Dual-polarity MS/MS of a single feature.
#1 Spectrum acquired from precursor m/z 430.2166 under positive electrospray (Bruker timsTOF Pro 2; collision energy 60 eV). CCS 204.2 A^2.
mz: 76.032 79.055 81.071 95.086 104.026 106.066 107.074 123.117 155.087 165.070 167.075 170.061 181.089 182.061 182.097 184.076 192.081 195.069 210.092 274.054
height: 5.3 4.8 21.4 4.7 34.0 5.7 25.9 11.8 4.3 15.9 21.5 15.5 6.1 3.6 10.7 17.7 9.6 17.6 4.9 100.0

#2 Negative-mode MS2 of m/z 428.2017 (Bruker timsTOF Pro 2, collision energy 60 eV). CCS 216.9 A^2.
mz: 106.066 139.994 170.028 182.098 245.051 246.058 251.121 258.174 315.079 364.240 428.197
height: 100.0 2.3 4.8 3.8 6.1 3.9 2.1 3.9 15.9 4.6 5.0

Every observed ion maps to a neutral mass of 429.2093 from 430.2166 as [M+H]+; 429.2090 from 428.2017 as [M-H]-.
Question: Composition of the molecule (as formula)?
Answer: C23H31N3O3S
Question: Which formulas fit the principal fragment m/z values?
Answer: from the [M+H]+ precursor, 274.054 C14H12NO3S+, 184.076 C12H10NO+, 123.117 C9H15+, 107.074 C7H9N+, 81.071 C6H9+
Question: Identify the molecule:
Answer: 3-[(3-methylphenyl)sulfamoyl]-N-(2,2,6,6-tetramethylpiperidin-4-yl)benzamide
Question: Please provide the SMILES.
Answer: Cc1cccc(NS(=O)(=O)c2cccc(C(=O)NC3CC(C)(C)NC(C)(C)C3)c2)c1
